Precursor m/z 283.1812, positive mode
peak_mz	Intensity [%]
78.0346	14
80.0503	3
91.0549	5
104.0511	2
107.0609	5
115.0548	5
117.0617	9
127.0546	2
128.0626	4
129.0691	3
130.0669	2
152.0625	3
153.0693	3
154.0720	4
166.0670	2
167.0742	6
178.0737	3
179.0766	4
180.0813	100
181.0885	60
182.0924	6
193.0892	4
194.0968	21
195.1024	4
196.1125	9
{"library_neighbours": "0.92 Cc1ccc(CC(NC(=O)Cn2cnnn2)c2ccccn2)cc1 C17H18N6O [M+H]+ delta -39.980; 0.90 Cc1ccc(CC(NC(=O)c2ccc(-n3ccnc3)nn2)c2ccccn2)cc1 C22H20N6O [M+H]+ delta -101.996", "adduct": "[M+H]+", "neutral_mass": "282.1732", "formula": "C18H22N2O", "fragments": "196.1125 C14H14N+, 194.0968 C14H12N+, 181.0885 C13H11N+, 180.0813 C13H10N+, 115.0548 C9H7+, 107.0609 C6H7N2+, 91.0549 C7H7+, 78.0346 C5H4N+", "diagnostic_ions": "91.0549 = benzyl/tropylium", "groups": "amide; benzene ring; pyridine", "smiles": "CCCC(=O)NC(Cc1ccc(C)cc1)c1ccccn1", "name": "N-[2-(4-methylphenyl)-1-(pyridin-2-yl)ethyl]butanamide", "instrument": "Bruker timsTOF Pro 2", "collision_energy": "60 eV", "ccs": "169.0"}
